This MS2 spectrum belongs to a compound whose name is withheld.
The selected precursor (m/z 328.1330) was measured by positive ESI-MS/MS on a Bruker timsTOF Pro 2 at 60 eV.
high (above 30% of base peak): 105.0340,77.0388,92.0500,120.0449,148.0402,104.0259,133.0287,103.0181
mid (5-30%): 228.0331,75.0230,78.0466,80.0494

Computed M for [M+H]+: 328.1330 - 1.0073 = 327.1257
formula_candidates=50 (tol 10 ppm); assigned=C14H21N3O4S; error=+1.4 ppm; rdbe=6
Taking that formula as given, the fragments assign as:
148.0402 C8H6NO2+, loss of C6H16N2O2S
120.0449 C7H6NO+, loss of C7H16N2O3S
105.0340 C7H5O+, loss of C7H17N3O3S; benzoyl
92.0500 C6H6N+, loss of C8H16N2O4S
77.0388 C6H5+, loss of C8H17N3O4S; phenyl
Candidate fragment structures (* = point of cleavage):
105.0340 *c1ccc(OC)c(*)c1
Note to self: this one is CNS(=O)(=O)c1cc(C(=O)N2CCNC(C)C2)ccc1OC, C14H21N3O4S.
